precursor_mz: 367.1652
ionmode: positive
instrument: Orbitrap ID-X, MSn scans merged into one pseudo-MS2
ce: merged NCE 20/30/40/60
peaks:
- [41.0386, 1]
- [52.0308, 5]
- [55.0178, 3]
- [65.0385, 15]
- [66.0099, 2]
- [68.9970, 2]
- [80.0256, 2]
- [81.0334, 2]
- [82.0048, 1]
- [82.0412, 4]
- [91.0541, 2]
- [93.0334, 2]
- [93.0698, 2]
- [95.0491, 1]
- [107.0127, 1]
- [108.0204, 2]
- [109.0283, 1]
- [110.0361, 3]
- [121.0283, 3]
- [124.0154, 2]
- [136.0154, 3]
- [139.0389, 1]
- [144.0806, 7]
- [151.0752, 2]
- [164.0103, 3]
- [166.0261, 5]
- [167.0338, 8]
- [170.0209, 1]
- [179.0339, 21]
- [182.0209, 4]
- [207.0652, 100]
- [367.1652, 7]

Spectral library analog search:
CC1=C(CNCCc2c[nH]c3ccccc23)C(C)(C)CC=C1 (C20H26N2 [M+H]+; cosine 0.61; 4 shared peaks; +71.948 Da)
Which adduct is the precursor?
[M+H]+
Best-fit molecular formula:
C21H22N2O4
Elemental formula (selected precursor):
C21H23N2O4+
What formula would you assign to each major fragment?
207.0652 C11H11O4+, 179.0339 C9H7O4+, 167.0338 C8H7O4+, 166.0261 C8H6O4+, 164.0103 C8H4O4+, 144.0806 C10H10N+, 121.0283 C7H5O2+, 110.0361 C6H6O2+
Which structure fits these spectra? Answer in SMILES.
COc1cc2c(cc1C(=O)NCCc1c[nH]c3ccccc13)OCCCO2
